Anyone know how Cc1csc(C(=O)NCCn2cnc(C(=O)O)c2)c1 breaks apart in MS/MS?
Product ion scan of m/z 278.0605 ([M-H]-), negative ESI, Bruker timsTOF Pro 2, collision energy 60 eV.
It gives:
67.0313 999
97.0121 704
111.0199 242
Collision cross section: 165.7
